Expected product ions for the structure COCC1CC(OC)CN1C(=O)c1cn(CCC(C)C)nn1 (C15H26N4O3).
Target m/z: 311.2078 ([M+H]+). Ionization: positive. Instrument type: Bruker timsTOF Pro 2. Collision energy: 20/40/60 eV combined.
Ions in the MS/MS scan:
80.0496:16 82.0652:20 94.0654:8 97.0650:8 98.0965:7 114.0913:11 140.1074:40 144.1022:9 170.1178:10 181.0970:10 209.1035:13 211.1078:50 255.2070:12 268.1786:66 279.1819:100 311.2081:74
